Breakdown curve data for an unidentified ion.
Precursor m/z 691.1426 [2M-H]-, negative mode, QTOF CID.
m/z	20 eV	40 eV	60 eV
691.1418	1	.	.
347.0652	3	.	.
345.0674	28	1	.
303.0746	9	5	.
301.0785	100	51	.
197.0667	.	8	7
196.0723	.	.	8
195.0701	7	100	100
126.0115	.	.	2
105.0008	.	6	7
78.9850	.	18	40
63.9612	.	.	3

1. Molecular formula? C14H19ClN2O4S
2. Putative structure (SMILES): O=C(O)CS(=O)(=O)CCN1CCN(c2ccc(Cl)cc2)CC1
3. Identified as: 2-{2-[4-(4-chlorophenyl)piperazin-1-yl]ethanesulfonyl}acetic acid
